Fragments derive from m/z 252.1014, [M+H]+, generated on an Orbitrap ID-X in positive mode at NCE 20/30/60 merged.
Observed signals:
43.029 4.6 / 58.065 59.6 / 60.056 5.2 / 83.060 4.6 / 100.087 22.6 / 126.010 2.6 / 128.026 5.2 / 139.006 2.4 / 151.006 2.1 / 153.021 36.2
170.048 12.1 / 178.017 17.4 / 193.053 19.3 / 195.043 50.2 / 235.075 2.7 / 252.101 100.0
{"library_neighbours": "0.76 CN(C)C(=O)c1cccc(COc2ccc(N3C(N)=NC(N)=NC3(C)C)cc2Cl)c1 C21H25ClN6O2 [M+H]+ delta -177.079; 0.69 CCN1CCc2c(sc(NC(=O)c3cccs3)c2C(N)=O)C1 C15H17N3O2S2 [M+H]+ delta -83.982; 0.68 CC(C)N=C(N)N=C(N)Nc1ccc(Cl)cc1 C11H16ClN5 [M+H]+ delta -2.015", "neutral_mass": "251.0938", "formula": "C11H14ClN5", "precursor_ion": "C11H15ClN5+", "fragments": "195.043 C8H8ClN4+, 153.021 C7H6ClN2+, 58.065 C3H8N+", "class": "Aminotriazines", "groups": "aniline nitrogen, guanidine, benzene ring, aryl chloride", "smiles": "CC1(C)N=C(N)N=C(N)N1c1ccc(Cl)cc1", "name": "Cycloguanil"}
